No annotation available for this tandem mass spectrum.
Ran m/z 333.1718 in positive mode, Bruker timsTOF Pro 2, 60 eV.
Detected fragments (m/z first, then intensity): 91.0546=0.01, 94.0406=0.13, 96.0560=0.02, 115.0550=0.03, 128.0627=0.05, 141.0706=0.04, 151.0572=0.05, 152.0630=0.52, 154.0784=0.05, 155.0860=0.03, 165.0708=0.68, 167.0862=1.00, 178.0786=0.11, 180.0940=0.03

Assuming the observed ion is [M+H]+, M is 333.1718 - 1.0073 = 332.1645 Da.
42 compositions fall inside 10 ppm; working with C20H20N4O (+2.4 ppm; RDBE 13).
Proposed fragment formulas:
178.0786 C14H10+, loss of C6H11N4O
167.0862 C13H11+, loss of C7H10N4O
165.0708 C13H9+, loss of C7H12N4O
155.0860 C12H11+, loss of C8H10N4O
154.0784 C12H10+, loss of C8H11N4O
152.0630 C12H8+, loss of C8H13N4O
94.0406 C4H4N3+, loss of C16H17NO
Product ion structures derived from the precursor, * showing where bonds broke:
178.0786 *C(*)Cc1ccc(-c2ccccc2)cc1
167.0862 *Cc1ccc(-c2ccccc2)cc1
165.0708 *Cc1ccc(-c2ccccc2)cc1
155.0860 *c1ccc(-c2ccccc2)cc1
Note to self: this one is CC(Cc1ccc(-c2ccccc2)cc1)NC(=O)c1nccnc1N, C20H20N4O.
